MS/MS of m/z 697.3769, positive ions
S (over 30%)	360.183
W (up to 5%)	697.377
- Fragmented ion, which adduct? [2M+Na]+
- What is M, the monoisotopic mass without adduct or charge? 337.1936
- Which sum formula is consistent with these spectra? C16H27N5OS
- Label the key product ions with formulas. 360.183 C16H27N5NaOS+
- Instrument: Bruker timsTOF Pro 2
- Which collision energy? 20 eV
- CCS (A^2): 250.0
